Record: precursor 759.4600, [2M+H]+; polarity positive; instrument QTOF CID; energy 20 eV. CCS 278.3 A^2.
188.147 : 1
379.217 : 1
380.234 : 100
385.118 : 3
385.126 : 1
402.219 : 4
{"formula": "C23H29N3O2", "fragments": "380.234 C23H30N3O2+", "groups": "amide; benzene ring; piperidine; pyrrolidine; pyrimidine", "smiles": "Cc1nc(C(C)(C)C)[nH]c(=O)c1C(=O)N1C2CCC1CC(c1ccccc1)C2"}
